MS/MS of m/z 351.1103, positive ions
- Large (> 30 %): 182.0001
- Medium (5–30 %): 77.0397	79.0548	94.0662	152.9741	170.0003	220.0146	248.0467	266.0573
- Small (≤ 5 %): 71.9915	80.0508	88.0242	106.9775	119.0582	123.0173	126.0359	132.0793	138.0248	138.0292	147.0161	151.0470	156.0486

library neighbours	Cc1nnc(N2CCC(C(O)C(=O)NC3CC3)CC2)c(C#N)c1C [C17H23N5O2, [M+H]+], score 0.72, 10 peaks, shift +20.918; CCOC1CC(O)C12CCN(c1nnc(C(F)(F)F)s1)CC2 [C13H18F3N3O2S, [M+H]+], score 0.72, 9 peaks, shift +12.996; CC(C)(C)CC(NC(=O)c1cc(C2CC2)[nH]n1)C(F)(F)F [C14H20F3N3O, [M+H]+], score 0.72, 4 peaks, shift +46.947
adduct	[M+H]+
formula	C13H17F3N4O2S
fragments	266.0573 C9H11F3N3OS+; 248.0467 C9H9F3N3S+; 182.0001 C4H3F3N3S+; 170.0003 C3H3F3N3S+; 152.9741 C3F3N2S+; 79.0548 C6H7+
rdbe	6
smiles	O=C(NC1CC1)C(O)C1CCN(c2nnc(C(F)(F)F)s2)CC1
name	N-cyclopropyl-2-hydroxy-2-{1-[5-(trifluoromethyl)-1,3,4-thiadiazol-2-yl]piperidin-4-yl}acetamide
instrument	Bruker timsTOF Pro 2
collision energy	60 eV
ccs	172.3
